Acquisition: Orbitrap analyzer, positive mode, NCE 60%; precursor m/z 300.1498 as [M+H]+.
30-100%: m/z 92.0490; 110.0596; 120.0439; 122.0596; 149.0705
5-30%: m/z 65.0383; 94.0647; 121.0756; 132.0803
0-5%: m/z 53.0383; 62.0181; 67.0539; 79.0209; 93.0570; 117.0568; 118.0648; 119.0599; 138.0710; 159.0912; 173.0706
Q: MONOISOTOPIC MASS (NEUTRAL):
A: 299.1434
Q: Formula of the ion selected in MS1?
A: C17H19FN3O+
Q: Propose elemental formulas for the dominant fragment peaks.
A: 149.0705 C8H9N2O+, 122.0596 C7H8NO+, 120.0439 C7H6NO+, 110.0596 C6H8NO+, 92.0490 C6H6N+
Q: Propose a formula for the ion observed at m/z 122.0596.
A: C7H8NO+
Q: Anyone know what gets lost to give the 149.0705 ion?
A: C9H10FN
Q: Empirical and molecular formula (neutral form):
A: C17H18FN3O
Q: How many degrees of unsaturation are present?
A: 10
Q: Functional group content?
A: amide; pyridine; piperidine
Q: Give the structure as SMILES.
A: Cc1ccc(C(=O)N2CCC(F)(c3cccnc3)CC2)cn1
